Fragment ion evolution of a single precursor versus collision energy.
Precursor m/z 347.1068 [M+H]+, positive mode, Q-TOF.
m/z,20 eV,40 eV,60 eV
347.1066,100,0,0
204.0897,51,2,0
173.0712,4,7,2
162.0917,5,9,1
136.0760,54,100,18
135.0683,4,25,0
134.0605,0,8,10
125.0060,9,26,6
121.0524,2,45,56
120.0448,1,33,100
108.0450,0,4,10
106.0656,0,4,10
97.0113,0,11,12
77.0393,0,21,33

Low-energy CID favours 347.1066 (C17H19N2O4S+), whereas high-energy CID favours 120.0448 (C7H6NO+).
- Fragment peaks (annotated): 204.0897 C11H12N2O2+, 136.0760 C8H10NO+, 135.0683 C8H9NO+, 134.0605 C8H8NO+, 125.0060 C6H5OS+, 121.0524 C7H7NO+, 120.0448 C7H6NO+, 97.0113 C5H5S+
- Proposed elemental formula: C17H18N2O4S
- Translate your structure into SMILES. COc1ccccc1N1CCC(NS(=O)(=O)c2ccccc2)C1=O
- What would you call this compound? N-[1-(2-methoxyphenyl)-2-oxopyrrolidin-3-yl]benzenesulfonamide
